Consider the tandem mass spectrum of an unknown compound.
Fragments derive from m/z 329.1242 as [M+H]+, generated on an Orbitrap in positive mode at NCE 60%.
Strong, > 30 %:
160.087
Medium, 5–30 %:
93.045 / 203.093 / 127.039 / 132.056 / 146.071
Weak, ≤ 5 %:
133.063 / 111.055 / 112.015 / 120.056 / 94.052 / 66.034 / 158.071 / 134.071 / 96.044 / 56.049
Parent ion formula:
C16H17N4O4+
Major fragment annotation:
203.093 C10H11N4O+; 160.087 C9H10N3+; 146.071 C8H8N3+; 132.056 C7H6N3+; 127.039 C6H7O3+
From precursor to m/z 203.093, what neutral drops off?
C6H6O3
What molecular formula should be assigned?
C16H16N4O4
Which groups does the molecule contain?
amide; methoxy; pyridine
Report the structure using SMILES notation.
c1cccn2c(CCCNC(=O)c3cc(=O)c(OC)co3)nnc12
